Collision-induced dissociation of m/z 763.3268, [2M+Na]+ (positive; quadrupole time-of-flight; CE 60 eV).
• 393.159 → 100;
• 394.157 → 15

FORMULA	C24H22N2O2
